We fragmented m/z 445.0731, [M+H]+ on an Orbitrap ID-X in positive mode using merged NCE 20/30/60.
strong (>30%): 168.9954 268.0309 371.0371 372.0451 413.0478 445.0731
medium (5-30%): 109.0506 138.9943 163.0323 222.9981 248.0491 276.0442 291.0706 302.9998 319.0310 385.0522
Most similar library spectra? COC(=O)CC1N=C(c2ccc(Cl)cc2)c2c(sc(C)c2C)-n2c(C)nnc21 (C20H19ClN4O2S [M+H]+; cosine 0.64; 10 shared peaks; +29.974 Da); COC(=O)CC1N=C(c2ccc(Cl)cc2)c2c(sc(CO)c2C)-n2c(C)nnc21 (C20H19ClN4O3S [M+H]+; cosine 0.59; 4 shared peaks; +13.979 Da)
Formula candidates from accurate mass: C18H25Cl2F2O2PS (+0.1 ppm), C20H17ClN4O4S (-0.2 ppm), C28H13ClN2O2 (-1.6 ppm), C22H18Cl2F4O (-2.8 ppm), C17H14F6O7 (+3.3 ppm); 186 CHNOPSFCl formulas within 5 ppm
What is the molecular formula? C20H17ClN4O4S
Predicted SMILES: COC(=O)CC1N=C(c2ccc(Cl)cc2)c2c(sc(C(=O)O)c2C)-n2c(C)nnc21
Compound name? PROTAC BET-binding moiety 2
